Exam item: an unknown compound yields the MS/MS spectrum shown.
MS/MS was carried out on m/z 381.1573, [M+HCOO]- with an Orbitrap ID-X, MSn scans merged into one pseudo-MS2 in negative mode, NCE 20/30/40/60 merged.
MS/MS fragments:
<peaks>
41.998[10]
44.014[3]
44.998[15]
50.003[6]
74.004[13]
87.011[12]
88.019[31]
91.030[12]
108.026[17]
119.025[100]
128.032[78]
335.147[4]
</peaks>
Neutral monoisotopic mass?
336.1586
What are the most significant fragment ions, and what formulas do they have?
119.025 C6H3N2O-, 91.030 C5H3N2-, 88.019 C6H2N-, 87.011 C6HN-, 74.004 C5N-
Peak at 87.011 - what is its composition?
C6HN-
Any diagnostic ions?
41.998 = cyanate
What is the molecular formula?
C19H20N4O2
Candidate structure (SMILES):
Cc1cccc(NC(=O)N2CCC(Oc3ncccc3C#N)CC2)c1
